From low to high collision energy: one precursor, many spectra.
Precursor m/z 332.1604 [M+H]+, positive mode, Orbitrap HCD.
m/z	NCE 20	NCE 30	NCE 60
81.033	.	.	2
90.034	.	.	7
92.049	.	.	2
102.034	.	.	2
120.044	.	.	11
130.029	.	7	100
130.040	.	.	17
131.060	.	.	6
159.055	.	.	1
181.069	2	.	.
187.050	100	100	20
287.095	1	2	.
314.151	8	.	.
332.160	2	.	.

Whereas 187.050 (C10H7N2O2+) is the most intense fragment under gentle conditions, 130.029 (C8H4NO+) prevails under harsh ones.
FRAGMENTS	187.050 C10H7N2O2+; 130.029 C8H4NO+; 120.044 C7H6NO+
FORMULA	C17H21N3O4
SMILES	o1nc(C)nc1-c1ccccc1C(=O)N1CCC(O)(COC)CC1
